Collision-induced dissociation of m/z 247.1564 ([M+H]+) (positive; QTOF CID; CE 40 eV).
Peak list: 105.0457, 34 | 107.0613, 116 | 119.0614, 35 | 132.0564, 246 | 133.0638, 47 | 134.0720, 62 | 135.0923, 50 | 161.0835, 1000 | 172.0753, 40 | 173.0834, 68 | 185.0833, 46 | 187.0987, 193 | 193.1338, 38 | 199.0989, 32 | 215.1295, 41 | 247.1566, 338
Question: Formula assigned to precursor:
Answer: C13H19N4O+
Question: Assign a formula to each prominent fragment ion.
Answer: 187.0987 C10H11N4+; 173.0834 C9H9N4+; 161.0835 C8H9N4+; 134.0720 C7H8N3+; 132.0564 C7H6N3+
Question: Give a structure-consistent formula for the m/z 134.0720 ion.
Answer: C7H8N3+
Question: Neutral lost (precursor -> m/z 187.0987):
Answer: C3H8O
Question: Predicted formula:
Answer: C13H18N4O
Question: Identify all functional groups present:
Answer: methoxy, aniline nitrogen, pyridine, piperidine
Question: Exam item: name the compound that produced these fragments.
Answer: 4-methoxy-1-{7-methyl-[1,2,4]triazolo[1,5-a]pyridin-5-yl}piperidine
Question: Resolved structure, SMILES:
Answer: COC1CCN(c2cc(C)cc3ncnn23)CC1
